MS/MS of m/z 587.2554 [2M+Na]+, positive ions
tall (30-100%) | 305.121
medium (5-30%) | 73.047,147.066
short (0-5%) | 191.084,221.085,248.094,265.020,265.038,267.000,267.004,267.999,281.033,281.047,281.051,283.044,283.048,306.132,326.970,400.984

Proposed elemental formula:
C12H18N4O4
Note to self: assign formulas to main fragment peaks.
305.121 C12H18N4NaO4+
Unsaturation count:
6
Structure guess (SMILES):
O(CC(=O)N1CCCNC(=O)C1C)Cc1nc(C)no1
Instrument:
Bruker timsTOF Pro 2
Energy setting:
60 eV
CCS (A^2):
220.8
